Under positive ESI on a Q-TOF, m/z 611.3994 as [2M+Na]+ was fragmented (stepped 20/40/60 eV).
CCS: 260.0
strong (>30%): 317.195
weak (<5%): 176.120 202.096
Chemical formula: C15H26N4O2. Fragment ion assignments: 317.195 C15H26N4NaO2+. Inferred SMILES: Cc1cc(NC(=O)NC2(C)CCOCC2)nn1C(C)CC. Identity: 3-[1-(butan-2-yl)-5-methyl-1H-pyrazol-3-yl]-1-(4-methyloxan-4-yl)urea.
